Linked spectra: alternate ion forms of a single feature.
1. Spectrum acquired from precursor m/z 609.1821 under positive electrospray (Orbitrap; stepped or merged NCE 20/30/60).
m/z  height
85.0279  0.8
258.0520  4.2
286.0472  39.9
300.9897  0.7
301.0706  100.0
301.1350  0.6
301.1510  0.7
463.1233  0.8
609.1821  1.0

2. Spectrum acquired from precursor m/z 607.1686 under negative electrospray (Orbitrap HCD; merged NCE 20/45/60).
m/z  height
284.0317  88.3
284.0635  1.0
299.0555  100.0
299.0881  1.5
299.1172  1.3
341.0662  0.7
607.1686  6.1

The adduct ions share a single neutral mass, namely 608.1748 from 609.1821 as [M+H]+; 608.1759 from 607.1686 as [M-H]-.
Q: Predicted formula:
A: C28H32O15
Q: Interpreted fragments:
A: from the [M-H]- precursor, 299.0555 C16H11O6-, 284.0317 C15H8O6-
Q: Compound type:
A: Phenylpropanoids and polyketides > Flavonoids
Q: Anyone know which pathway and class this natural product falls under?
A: Shikimates and Phenylpropanoids > Flavonoids
Q: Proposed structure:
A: COc1ccc(-c2cc(=O)c3c(O)cc(OC4OC(CO)C(O)C(O)C4OC4OC(C)C(O)C(O)C4O)cc3o2)cc1O
Q: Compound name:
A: Neodiosmin
Q: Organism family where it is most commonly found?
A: Rutaceae
